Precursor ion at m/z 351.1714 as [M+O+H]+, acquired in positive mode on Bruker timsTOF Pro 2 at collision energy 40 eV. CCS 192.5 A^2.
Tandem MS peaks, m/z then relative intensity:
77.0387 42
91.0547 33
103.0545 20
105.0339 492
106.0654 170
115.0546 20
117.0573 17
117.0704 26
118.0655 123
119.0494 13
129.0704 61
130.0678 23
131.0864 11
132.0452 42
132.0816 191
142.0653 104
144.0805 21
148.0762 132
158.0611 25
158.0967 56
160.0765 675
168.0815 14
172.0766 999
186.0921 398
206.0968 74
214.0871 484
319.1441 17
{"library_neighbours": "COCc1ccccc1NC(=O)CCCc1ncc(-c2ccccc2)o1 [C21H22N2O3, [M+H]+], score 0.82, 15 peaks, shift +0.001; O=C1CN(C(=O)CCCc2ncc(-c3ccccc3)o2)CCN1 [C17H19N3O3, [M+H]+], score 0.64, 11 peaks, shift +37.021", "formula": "C15H24F2N2O4", "fragments": "214.0871 C10H13FNO3+, 186.0921 C9H13FNO2+, 172.0766 C8H11FNO2+, 160.0765 C7H11FNO2+, 132.0816 C6H11FNO+, 132.0452 C5H7FNO2+, 118.0655 C8H8N+, 106.0654 C7H8N+", "smiles": "CNC(=O)CC1(O)CCCN(C(=O)C(F)(F)C2(O)CCCC2)C1", "name": "2-{1-[2,2-difluoro-2-(1-hydroxycyclopentyl)acetyl]-3-hydroxypiperidin-3-yl}-N-methylacetamide"}
